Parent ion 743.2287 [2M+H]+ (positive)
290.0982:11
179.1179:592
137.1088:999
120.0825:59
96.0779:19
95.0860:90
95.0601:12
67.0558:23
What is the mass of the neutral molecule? 371.1115
Molecular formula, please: C16H19F2N3O3S
Which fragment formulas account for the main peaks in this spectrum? 179.1179 C10H15N2O+, 95.0860 C7H11+
Annotated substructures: sulfonamide, benzene ring, aryl fluoride
Enter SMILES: Cc1nc(C2(NS(=O)(=O)c3c(F)cccc3F)CCCCCC2)no1
Instrument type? Bruker timsTOF Pro 2
CE: 60 eV
Collision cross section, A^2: 252.0
